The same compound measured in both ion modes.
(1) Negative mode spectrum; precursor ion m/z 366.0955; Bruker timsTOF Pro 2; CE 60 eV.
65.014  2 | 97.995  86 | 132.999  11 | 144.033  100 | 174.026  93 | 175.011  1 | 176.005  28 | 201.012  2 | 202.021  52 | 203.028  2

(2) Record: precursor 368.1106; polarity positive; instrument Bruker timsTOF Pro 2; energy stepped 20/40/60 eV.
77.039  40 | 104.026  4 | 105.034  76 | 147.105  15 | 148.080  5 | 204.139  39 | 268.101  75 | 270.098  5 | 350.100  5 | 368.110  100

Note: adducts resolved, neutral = 367.1028 from 366.0955 as [M-H]-; 367.1033 from 368.1106 as [M+H]+.
formula: C16H21N3O3S2
fragments: from the [M+H]+ precursor, 350.100 C16H20N3O2S2+, 268.101 C13H18NO3S+, 148.080 C6H14NOS+, 105.034 C7H5O+, 77.039 C6H5+
smiles: CCCN(CCC)S(=O)(=O)c1ccc(C(=O)Nc2nccs2)cc1
